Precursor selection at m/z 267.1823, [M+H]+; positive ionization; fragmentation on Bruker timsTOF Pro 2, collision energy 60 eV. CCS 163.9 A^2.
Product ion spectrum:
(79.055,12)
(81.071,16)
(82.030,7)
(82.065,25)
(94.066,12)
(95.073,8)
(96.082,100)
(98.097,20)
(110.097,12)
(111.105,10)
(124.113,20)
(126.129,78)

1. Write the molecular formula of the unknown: C13H22N4O2
2. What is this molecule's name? N-(1-ethyl-4,4-dimethylpyrrolidin-3-yl)-2-(4-methyl-1,2,5-oxadiazol-3-yl)acetamide
3. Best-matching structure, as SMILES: CCN1CC(NC(=O)Cc2nonc2C)C(C)(C)C1
